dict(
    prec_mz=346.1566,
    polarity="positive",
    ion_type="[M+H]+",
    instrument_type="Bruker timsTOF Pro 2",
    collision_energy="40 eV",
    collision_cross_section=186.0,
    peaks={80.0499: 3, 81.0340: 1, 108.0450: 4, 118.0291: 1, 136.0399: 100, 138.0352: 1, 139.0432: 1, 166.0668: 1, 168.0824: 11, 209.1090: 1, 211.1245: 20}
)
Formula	C18H20FN3O3
Fragments	211.1245 C11H16FN2O+, 168.0824 C9H11FNO+, 136.0399 C7H6NO2+, 108.0450 C6H6NO+
Smiles	COc1cc(F)ccc1N1CCN(C(=O)c2c[nH]c(=O)cc2C)CC1
